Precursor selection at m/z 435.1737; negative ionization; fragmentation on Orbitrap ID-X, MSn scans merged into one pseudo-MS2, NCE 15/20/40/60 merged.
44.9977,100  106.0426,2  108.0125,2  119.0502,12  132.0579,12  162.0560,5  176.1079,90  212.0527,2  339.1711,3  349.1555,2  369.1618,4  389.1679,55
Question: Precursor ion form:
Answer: [M+HCOO]-
Question: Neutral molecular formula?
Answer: C21H24F2N2O3
Question: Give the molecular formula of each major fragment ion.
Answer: 389.1679 C21H23F2N2O3-, 369.1618 C21H22FN2O3-, 339.1711 C20H23N2O3-, 176.1079 C11H14NO-, 162.0560 C9H8NO2-, 132.0579 C9H8O-, 119.0502 C8H7O-
Question: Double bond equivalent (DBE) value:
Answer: 10
Question: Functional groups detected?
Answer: phenol, urea, benzene ring, piperidine
Question: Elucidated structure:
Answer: CC(NC(=O)N1CCC(c2ccc(O)cc2)CC1)c1cccc(OC(F)F)c1
